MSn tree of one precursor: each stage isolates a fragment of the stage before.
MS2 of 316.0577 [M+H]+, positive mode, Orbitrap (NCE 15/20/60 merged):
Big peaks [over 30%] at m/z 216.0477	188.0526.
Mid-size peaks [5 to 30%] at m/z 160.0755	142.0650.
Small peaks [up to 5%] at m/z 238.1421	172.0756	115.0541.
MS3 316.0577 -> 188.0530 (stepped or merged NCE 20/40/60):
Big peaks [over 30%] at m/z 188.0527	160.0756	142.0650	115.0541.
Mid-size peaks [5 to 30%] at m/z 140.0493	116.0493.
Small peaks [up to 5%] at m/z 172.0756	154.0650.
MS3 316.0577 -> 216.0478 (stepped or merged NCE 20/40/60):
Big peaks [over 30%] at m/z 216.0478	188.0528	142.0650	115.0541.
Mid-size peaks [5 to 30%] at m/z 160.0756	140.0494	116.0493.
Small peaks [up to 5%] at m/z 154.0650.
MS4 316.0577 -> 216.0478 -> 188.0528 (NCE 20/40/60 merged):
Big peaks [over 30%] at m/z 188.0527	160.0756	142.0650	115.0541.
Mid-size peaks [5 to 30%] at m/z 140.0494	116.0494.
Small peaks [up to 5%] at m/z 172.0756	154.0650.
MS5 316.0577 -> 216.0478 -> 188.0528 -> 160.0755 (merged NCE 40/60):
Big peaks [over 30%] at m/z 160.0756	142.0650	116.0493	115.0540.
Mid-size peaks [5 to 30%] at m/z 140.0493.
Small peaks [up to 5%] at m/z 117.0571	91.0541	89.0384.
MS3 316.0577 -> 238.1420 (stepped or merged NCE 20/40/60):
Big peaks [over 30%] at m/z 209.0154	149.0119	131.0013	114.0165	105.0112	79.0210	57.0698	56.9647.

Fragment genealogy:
C15H14N3OS2+ -(C4H4N2OS)-> C11H10NS+
C15H14N3OS2+ -(C3H4N2S)-> C12H10NOS+ -(CO)-> C11H10NS+
formula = C15H13N3OS2
name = 2-[(4-methyl-2-quinolinyl)sulfanyl]-N-(1,3-thiazol-2-yl)acetamide
smiles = Cc1cc(SCC(=O)Nc2nccs2)nc2ccccc12
